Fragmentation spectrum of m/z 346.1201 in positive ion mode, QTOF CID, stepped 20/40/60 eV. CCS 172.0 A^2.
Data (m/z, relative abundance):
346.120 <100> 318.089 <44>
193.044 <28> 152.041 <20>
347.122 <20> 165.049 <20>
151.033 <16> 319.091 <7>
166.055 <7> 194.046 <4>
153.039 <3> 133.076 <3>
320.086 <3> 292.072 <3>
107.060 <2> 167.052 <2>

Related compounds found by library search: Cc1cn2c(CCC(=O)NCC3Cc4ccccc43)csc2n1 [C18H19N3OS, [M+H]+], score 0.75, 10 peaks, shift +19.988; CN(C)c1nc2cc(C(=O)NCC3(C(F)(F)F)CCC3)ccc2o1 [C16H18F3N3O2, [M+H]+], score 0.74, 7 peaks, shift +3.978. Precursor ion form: [M+H]+. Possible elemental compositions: C15H18F3N3OS (+1.6 ppm), C12H20ClN7OS (-3.0 ppm), C8H15F4N9S (+6.1 ppm); 74 CHNOPSFCl formulas within 10 ppm. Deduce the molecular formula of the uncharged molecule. C15H18F3N3OS. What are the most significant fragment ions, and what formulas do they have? 318.089 C13H15F3N3OS+, 193.044 C9H9N2OS+, 152.041 C7H8N2S+. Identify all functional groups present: amide, imidazole, thiazole, trifluoromethyl. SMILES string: Cc1cn2c(CCC(=O)N(CC(F)(F)F)C3CCC3)csc2n1.
